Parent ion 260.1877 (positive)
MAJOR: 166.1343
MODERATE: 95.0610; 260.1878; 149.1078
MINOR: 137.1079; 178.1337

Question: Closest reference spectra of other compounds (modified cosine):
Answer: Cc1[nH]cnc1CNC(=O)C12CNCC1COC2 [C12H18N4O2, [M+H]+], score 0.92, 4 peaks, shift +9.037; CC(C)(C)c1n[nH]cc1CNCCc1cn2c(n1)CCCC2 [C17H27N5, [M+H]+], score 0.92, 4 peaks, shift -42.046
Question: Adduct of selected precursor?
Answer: [M+H]+
Question: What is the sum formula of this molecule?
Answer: C14H21N5
Question: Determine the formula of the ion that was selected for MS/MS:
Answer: C14H22N5+
Question: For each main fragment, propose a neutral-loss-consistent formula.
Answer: 166.1343 C9H16N3+, 149.1078 C9H13N2+, 95.0610 C5H7N2+
Question: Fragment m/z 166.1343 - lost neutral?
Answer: C5H6N2
Question: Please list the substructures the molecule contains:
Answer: secondary amine, imidazole, pyrazole
Question: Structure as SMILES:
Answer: Cc1n[nH]cc1CNCCc1cn2c(n1)CCCC2
Question: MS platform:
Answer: Bruker timsTOF Pro 2
Question: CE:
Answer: 20 eV
